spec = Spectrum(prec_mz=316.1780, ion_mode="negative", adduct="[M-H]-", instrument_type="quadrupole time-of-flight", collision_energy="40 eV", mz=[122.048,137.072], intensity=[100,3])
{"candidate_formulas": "C16H23N5O2 (+0.3 ppm), C8H25ClFN9O (-0.6 ppm), C13H24FN5O3 (-3.3 ppm), C15H28ClN3O2 (-5.4 ppm), C16H28FNO2S (+8.8 ppm); 14 CHNOPSFCl formulas within 10 ppm", "formula": "C16H23N5O2", "smiles": "COc1ncc(C)cc1NC(=O)NCCc1c(C)nn(C)c1C"}
